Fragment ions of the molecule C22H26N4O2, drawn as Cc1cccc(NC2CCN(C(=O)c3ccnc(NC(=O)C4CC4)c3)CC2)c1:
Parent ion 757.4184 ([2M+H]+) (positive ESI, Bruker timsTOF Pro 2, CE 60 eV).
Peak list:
strong (>30%): 189.0653 [C10H9N2O2+] 272.1414 379.2145 [C22H27N4O2+]
medium (5-30%): 204.1129 [C11H14N3O+]
weak (<5%): 230.1307 [C13H16N3O+] 254.1272 [C15H16N3O+] 311.1878 [C18H23N4O+]
